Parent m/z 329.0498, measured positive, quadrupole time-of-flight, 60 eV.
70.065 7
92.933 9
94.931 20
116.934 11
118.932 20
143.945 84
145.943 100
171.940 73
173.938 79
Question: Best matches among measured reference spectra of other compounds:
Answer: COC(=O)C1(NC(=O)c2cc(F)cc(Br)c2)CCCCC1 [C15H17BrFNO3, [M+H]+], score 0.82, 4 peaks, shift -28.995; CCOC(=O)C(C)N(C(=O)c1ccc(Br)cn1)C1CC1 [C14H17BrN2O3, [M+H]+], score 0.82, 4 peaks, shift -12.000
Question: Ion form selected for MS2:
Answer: [M+H]+
Question: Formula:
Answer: C13H17BrN2O3
Question: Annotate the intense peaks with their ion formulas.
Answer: 171.940 C5H3BrNO+; 143.945 C4H3BrN+; 70.065 C4H8N+
Question: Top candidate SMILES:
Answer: CC(C)n1cc(Br)cc1C(=O)N1CCCC1C(=O)O
